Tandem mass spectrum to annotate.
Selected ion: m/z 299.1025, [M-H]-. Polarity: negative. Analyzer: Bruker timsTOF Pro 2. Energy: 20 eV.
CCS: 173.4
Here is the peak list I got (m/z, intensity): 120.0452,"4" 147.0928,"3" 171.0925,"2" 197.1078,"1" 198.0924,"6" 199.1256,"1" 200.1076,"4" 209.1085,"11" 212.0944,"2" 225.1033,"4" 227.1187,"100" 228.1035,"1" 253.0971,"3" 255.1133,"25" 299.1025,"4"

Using [M-H]-, the arithmetic 299.1025 + 1.0073 gives 300.1098 Da for M.
Against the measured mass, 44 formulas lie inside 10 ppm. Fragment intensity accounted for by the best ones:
C10H17N6O3P -0.7 ppm, 98%
C8H20N4O6S -1.9 ppm, 94%
C16H16N2O4 -4.1 ppm, 99%
C8H18ClFN6O3 -5.1 ppm, 95%
C13H17FN2O5 -7.9 ppm, 94%
C16H16N2O4 is favoured by the fragmentation data (-4.1 ppm; RDBE 10).
Interpreting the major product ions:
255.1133 C15H15N2O2-, loss of carbon dioxide (CO2)
227.1187 C14H15N2O-, loss of C2O3
225.1033 C14H13N2O-, loss of C2H2O3
209.1085 C14H13N2-, loss of C2H2O4
120.0452 C7H6NO-, loss of C9H9NO3
Note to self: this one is Cc1cnc(C(=O)N2CCc3occc3C2C(=O)O)cc1C, C16H16N2O4.
